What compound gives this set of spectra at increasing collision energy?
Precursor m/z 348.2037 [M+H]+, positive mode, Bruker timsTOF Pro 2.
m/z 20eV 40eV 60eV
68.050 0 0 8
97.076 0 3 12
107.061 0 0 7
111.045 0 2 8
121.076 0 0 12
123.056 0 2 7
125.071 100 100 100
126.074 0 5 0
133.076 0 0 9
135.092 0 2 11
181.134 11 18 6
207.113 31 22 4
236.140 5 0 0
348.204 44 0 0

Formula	C17H25N5O3
Smiles	CCn1ccnc1C1OCCCC1C(=O)NCc1cn(C)nc1OC
